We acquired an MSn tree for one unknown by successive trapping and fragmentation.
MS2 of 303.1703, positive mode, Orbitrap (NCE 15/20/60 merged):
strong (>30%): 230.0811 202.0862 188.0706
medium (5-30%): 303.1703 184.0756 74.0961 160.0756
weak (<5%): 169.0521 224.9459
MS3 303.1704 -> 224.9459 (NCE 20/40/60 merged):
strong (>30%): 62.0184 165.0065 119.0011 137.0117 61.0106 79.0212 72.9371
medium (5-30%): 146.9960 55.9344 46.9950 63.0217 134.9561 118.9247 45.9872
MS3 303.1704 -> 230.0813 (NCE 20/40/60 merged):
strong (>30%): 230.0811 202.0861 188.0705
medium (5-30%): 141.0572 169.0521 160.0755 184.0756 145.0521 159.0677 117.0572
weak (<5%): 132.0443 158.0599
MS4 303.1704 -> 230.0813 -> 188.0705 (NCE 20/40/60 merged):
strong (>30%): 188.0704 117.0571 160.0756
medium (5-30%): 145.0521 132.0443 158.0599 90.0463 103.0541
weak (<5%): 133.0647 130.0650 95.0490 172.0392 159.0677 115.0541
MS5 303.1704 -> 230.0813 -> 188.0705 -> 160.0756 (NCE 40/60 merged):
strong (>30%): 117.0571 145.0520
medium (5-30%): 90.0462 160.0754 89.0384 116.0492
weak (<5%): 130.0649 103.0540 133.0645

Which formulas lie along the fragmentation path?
C17H23N2O3+ -(C4H11N)-> C13H12NO3+ -(C2H2O)-> C11H10NO2+ -(CO)-> C10H10NO+
Q: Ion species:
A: [M+H]+
Q: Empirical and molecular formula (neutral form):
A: C17H22N2O3
Q: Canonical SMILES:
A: CCCN(C)C(=O)CCc1cc2cc(OC)ccc2[nH]c1=O
